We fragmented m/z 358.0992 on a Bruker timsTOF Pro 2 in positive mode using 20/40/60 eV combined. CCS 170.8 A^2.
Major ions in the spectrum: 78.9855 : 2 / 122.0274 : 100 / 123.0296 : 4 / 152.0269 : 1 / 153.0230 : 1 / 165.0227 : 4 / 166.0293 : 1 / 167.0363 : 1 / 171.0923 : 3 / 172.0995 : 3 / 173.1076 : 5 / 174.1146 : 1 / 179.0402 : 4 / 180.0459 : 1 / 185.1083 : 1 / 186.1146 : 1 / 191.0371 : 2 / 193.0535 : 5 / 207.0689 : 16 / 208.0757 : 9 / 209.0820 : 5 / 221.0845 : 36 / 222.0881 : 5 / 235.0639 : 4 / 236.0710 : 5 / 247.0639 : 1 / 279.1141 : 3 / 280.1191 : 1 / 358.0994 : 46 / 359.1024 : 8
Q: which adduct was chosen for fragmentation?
[M+H]+
Elemental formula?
C15H20ClN3O3S
Structure, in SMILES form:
CN(CC(=O)N1CCN(C2CC2)c2cc(Cl)ccc21)S(C)(=O)=O
Compound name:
N-[2-(6-chloro-4-cyclopropyl-1,2,3,4-tetrahydroquinoxalin-1-yl)-2-oxoethyl]-N-methylmethanesulfonamide
